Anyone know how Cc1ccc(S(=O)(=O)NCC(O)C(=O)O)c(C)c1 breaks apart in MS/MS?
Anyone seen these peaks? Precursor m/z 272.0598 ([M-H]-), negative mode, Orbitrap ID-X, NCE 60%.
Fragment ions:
61.9702, 0.11 [NOS-]
63.9620, 0.10 [O2S-]
77.9652, 0.09 [NO2S-]
78.9730, 0.65 [HNO2S-]
79.9808, 0.49 [H2NO2S-]
93.9602, 0.05
120.0818, 0.28
121.0658, 0.07
184.0439, 1.00 [C8H10NO2S-]
